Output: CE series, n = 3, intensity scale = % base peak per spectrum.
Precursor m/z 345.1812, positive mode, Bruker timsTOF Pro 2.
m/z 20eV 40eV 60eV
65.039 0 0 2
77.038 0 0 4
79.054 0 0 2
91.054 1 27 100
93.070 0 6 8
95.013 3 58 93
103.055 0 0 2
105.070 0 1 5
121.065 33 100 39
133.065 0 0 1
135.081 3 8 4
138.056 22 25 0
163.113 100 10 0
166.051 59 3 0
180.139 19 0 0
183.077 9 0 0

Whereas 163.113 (C11H15O+) is the most intense fragment under gentle conditions, 91.054 (C7H7+) prevails under harsh ones.
adduct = [M+H]+
fragments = 180.139 C11H18NO+; 166.051 C8H8NO3+; 163.113 C11H15O+; 138.056 C7H8NO2+; 121.065 C8H9O+; 95.013 C5H3O2+; 91.054 C7H7+
formula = C19H24N2O4
smiles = COc1ccccc1CC(C)(C)NC(=O)C(C)NC(=O)c1ccoc1
